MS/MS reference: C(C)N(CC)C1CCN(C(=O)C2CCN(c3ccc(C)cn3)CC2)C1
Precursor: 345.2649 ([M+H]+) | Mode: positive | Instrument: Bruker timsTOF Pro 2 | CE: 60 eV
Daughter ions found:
{92.0504, 33} [C6H6N+];{121.0770, 100} [C7H9N2+];{133.0770, 10} [C8H9N2+];{146.0838, 7} [C9H10N2+];{147.0922, 35} [C9H11N2+];{173.1076, 18} [C11H13N2+];{175.1235, 10} [C11H15N2+];{185.1081, 9} [C12H13N2+]
CCS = 190.3
